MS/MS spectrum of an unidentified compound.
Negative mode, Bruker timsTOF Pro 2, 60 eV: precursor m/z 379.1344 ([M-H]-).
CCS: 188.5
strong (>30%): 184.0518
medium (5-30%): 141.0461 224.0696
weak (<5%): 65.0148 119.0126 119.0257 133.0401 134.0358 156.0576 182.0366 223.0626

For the [M-H]- case the neutral comes to 379.1344 + 1.0073 = 380.1417 Da.
Candidate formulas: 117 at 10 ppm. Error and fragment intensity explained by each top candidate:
C19H20N6OS -0.7 ppm, 100%
C16H18F2N6O3 +2.2 ppm, 100%
C14H20F4N6S +2.8 ppm, 100%
C18H24N2O5S +2.9 ppm, 100%
While C19H20N6OS and C16H18F2N6O3 explain an equal share of the peaks, the assignment goes to C19H20N6OS (-0.7 ppm, RDBE 13).
Explained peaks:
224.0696 C12H8N4O-, loss of C7H11N2S
223.0626 C12H7N4O-, loss of C7H12N2S
134.0358 C6H4N3O-, loss of C13H15N3S
Pieces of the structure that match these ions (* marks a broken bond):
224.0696 *Cc1nc2c(cnn2-c2ccccc2)c(=O)[nH]1
223.0626 *Cc1nc2c(cnn2-c2ccccc2)c(=O)[nH]1
Correct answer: CC(C)c1cnc(SCc2nc3c(cnn3-c3ccccc3)c(=O)[nH]2)n1C with formula C19H20N6OS
